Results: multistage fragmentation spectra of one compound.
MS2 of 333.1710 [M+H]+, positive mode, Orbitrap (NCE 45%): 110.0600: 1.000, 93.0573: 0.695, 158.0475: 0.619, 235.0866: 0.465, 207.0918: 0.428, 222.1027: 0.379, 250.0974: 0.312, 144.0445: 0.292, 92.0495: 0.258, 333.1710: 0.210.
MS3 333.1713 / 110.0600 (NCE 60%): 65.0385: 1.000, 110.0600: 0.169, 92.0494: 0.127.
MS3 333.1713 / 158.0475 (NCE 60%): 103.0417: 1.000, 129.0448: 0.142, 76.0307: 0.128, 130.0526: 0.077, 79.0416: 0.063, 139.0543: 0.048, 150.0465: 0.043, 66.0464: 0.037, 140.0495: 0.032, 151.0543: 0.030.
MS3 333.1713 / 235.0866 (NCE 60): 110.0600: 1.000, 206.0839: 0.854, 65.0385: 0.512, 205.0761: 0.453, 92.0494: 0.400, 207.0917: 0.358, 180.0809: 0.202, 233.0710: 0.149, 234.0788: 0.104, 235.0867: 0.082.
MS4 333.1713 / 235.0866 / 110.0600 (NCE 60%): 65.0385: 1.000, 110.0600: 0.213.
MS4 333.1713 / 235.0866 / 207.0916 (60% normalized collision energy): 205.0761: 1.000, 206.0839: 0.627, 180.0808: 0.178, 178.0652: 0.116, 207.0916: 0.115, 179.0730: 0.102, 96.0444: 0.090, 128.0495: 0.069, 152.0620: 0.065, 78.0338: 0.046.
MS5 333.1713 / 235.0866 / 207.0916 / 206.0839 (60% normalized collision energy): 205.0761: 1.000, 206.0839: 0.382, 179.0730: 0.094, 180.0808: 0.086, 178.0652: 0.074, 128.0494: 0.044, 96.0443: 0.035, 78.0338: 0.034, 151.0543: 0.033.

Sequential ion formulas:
C20H21N4O+, minus C14H13N3 gives C6H8NO+
C20H21N4O+, minus C5H10N2 gives C15H11N2O+, minus C9H3N gives C6H8NO+
C20H21N4O+, minus C5H10N2 gives C15H11N2O+, minus CO gives C14H11N2+, minus H gives C14H10N2+
Elemental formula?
C20H20N4O
Write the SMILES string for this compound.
c1cccc2c1cc(-c1nnc(CCCC)o1)n2Cc1ccccn1
